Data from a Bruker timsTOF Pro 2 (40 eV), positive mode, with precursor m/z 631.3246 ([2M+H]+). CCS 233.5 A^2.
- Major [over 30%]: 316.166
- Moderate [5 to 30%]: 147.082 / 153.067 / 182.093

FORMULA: C17H21N3O3
FRAGMENTS: 316.166 C17H22N3O3+; 182.093 C8H12N3O2+; 153.067 C7H9N2O2+; 147.082 C10H11O+
SMILES: N#CCC1(O)CCN(C(=O)NCc2cccc3c2CCOC3)C1
